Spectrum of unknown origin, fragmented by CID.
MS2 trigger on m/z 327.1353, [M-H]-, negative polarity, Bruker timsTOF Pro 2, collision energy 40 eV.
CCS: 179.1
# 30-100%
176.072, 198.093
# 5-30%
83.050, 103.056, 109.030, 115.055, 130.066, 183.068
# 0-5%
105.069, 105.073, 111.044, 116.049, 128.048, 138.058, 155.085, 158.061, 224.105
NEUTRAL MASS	328.1423
PRECURSOR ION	C18H19N2O4-
FRAGMENTS	198.093 C13H12NO-; 176.072 C10H10NO2-; 130.066 C9H8N-; 115.055 C9H7-; 103.056 C8H7-
FORMULA	C18H20N2O4
RDBE	10
GROUPS	carboxylic acid, amide, benzene ring
SMILES	Cc1noc(C)c1C(C)C(=O)N1Cc2ccccc2CC1C(=O)O
